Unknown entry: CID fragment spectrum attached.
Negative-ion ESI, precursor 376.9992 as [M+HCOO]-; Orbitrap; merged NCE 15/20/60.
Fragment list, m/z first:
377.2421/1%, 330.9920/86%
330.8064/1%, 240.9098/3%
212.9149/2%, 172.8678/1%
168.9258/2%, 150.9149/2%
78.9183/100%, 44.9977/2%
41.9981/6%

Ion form [M+HCOO]-; neutral M computed as 376.9992 - 44.9982 = 332.0010.
Elemental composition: C11H13BrN2O5, +0.6 ppm, RDBE 6.
Fragments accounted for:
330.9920 C11H12BrN2O5-, loss of formic acid from the adduct (CH2O2)
78.9183 Br-, loss of C12H14N2O7; bromide
41.9981 CNO-, loss of C11H14BrNO6; cyanate
Class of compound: Nucleosides, nucleotides, and analogues > Pyrimidine nucleosides > Pyrimidine 2-deoxyribonucleosides
The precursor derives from Brivudine (C11H13BrN2O5), SMILES O=c1[nH]c(=O)n(C2CC(O)C(CO)O2)cc1C=CBr.
